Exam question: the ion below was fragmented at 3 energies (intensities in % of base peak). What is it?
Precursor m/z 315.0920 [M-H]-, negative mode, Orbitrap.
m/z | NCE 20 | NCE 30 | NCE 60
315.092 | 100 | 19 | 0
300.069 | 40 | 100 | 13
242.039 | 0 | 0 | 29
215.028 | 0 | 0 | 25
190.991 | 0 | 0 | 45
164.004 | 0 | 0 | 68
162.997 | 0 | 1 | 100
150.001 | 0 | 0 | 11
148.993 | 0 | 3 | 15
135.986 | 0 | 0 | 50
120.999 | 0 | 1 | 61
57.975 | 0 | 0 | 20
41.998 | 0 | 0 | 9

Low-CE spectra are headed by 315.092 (C15H15N4O2S-); high-CE spectra are headed by 162.997 (C7H3N2OS-).
{"fragments": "300.069 C14H12N4O2S-, 242.039 C12H8N3OS-, 190.991 C8H3N2O2S-, 164.004 C7H4N2OS-, 162.997 C7H3N2OS-, 150.001 C7H4NOS-, 120.999 C6H3NS-", "formula": "C15H16N4O2S", "smiles": "CCn1nc(C)cc1C(=O)Nc1nc2ccc(OC)cc2s1"}
